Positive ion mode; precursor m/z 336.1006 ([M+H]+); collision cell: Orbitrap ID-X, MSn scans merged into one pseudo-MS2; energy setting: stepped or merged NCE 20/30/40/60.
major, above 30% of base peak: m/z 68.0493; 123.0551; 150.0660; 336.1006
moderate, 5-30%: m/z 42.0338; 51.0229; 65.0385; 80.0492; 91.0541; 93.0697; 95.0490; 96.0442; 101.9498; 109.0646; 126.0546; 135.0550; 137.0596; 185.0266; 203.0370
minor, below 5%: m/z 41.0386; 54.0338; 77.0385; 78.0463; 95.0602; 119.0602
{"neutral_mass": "335.0940", "precursor_ion": "C15H18N3O4S+", "fragments": "150.0660 C7H8N3O+, 123.0551 C6H7N2O+, 91.0541 C7H7+", "diagnostic_ions": "77.0385 = phenyl", "formula": "C15H17N3O4S", "rdbe": "9", "groups": "methoxy; sulfonamide; benzene ring; pyrimidine", "smiles": "COc1ccc(C)cc1S(=O)(=O)N1CCc2nc[nH]c(=O)c2C1"}
